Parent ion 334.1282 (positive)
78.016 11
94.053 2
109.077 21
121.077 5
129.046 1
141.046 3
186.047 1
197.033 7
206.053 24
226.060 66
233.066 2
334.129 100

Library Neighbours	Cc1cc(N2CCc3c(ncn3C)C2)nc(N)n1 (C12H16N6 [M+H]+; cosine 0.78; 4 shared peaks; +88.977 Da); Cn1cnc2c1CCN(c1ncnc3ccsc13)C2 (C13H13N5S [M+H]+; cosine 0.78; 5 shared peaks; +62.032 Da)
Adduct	[M+H]+
Formula	C16H14F3N5
Fragments	226.060 C10H7F3N3+, 206.053 C10H6F2N3+, 197.033 C9H4F3N2+, 141.046 C9H5N2+, 121.077 C7H9N2+, 109.077 C6H9N2+
Smiles	Cn1cnc2c1CCN(c1nc(C(F)(F)F)nc3ccccc13)C2
Instrument	Bruker timsTOF Pro 2
Collision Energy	stepped 20/40/60 eV
Ccs	170.9
